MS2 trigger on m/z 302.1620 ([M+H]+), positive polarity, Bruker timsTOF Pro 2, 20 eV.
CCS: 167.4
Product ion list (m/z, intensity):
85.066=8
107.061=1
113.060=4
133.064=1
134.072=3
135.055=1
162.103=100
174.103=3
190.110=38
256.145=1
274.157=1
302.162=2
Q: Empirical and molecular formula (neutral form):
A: C15H19N5O2
Q: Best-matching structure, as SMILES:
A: CCc1nnnn1-c1ccccc1NC(=O)C1CCCOC1
